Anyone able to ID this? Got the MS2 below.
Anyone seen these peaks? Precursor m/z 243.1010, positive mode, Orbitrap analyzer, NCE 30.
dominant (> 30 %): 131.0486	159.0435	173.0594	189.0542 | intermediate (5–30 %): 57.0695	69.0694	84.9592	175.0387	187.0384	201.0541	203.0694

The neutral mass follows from [M+H-H2O]+ as 243.1010 + 17.0033 = 260.1043 Da.
Got 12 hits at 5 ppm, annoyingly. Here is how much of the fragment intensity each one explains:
C15H16O4 -2.2 ppm, 96%
C6H18FN4O4P -2.6 ppm, 96%
C7H18ClFN4O3 -3.3 ppm, 83%
C8H16N6O2S -4.8 ppm, 72%
Candidate C15H16O4 preferred (-2.2 ppm, RDBE 8); candidates such as C6H18FN4O4P achieve the same coverage only with more heteroatom kinds.
My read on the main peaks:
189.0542 C11H9O3+, loss of C4H6
175.0387 C10H7O3+, loss of C5H8
173.0594 C11H9O2+, loss of C4H6O
159.0435 C10H7O2+, loss of C5H8O
131.0486 C9H7O+, loss of C6H8O2
Identified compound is Meranzin; C15H16O4; COc1ccc2ccc(=O)oc2c1CC1OC1(C)C
Assign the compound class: Phenylpropanoids and polyketides / Coumarins and derivatives
Organism(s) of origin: Murraya gleniei, Murraya paniculata, Murraya exotica, Citrus wilsonii and 1 more
